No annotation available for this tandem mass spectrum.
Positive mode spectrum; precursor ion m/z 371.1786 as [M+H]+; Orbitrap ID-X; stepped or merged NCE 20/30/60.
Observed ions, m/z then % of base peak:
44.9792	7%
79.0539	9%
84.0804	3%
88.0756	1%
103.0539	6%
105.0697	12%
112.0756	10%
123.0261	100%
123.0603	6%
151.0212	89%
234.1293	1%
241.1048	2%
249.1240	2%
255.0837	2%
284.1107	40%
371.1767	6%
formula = C21H26N2O2S
groups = amide; tertiary amine; benzene ring; morpholine; thiophene
smiles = Cc1cccc(C(CNC(=O)c2sccc2C2CC2)N2CCOCC2)c1
